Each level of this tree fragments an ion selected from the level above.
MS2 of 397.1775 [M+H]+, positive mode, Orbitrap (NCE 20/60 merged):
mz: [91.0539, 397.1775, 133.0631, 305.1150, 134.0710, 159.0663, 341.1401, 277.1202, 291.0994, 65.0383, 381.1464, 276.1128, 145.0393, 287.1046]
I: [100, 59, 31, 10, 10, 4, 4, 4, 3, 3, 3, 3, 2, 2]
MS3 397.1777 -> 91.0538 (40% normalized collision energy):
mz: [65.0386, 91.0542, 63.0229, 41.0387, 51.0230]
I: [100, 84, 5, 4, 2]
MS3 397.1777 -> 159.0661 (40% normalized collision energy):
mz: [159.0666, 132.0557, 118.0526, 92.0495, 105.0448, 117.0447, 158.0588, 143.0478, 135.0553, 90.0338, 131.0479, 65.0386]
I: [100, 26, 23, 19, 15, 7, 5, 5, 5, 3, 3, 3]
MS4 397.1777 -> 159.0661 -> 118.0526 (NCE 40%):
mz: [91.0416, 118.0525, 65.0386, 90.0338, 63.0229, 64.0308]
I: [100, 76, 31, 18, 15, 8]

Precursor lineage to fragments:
C23H21N6O+ -(C16H14N6O)-> C7H7+
formula	C23H20N6O
class	Diazanaphthalenes / Benzodiazines
smiles	c1(N)nc2ccccc2n1-c1nc(NCc2ccccc2)c2cccc(OC)c2n1
